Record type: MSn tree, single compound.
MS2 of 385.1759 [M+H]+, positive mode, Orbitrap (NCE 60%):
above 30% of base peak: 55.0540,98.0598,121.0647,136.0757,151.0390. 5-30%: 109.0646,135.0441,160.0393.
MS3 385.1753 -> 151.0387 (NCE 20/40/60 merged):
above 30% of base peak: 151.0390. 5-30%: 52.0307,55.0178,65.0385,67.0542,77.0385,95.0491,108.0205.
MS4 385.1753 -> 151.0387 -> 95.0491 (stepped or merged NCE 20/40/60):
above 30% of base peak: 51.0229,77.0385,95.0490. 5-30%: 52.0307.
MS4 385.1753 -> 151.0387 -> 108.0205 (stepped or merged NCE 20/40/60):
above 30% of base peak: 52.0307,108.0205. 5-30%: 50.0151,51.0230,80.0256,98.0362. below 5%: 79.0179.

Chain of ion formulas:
C21H25N2O5+ -(C13H18N2O2)-> C8H7O3+ -(C2O2)-> C6H7O+
C21H25N2O5+ -(C13H18N2O2)-> C8H7O3+ -(C2H3O)-> C6H4O2+
Formula	C21H24N2O5
Smiles	COc1ccc(NC(=O)COc2ccc(C(=O)N3CCCC3)cc2OC)cc1
